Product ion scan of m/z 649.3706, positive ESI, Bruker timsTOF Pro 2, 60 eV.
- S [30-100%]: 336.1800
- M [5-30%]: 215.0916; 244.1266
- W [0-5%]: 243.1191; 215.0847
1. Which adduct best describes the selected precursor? [2M+Na]+
2. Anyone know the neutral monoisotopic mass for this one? 313.1903
3. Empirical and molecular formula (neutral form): C17H23N5O
4. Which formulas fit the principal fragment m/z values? 336.1800 C17H23N5NaO+
5. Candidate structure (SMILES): CCN(Cc1ccccn1)C1CCCN(c2cnn(C)c2)C1=O
